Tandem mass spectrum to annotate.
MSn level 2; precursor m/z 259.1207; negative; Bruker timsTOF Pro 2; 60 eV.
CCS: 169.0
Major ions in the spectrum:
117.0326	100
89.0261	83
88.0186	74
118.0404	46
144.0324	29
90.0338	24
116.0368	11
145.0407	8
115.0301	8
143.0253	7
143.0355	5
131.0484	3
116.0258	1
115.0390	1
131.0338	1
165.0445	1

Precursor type [M-H]-; M(neutral) = 259.1207 + 1.0073 = 260.1280 Da.
At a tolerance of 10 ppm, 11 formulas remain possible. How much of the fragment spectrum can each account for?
C8H19F3N4S -1.1 ppm, 21%
C10H17FN4O3 -1.9 ppm, 21%
C13H16N4O2 +2.5 ppm, 70%
C8H17ClN8 +5.8 ppm, 4%
C8H16F4N4O +7.5 ppm, 46%
Best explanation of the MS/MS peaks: C13H16N4O2 (+2.5 ppm, RDBE 8).
Which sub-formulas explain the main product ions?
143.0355 C7H3N4-, loss of C6H12O2
118.0404 C6H4N3-, loss of C7H11NO2
90.0338 C6H4N-, loss of C7H11N3O2
Correct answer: [nH]1nnc2cccc(C(=O)N(CCOC)C3CC3)c12 with formula C13H16N4O2
